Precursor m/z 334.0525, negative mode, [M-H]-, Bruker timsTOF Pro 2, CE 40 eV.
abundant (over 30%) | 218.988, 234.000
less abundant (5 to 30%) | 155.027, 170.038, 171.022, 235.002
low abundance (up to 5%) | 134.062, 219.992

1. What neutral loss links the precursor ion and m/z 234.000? C5H8O2
2. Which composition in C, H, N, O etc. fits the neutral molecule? C13H18ClNO5S
3. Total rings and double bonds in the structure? 5
4. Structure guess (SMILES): COCc1cc(Cl)cc(S(=O)(=O)NC(C(=O)O)C(C)C)c1
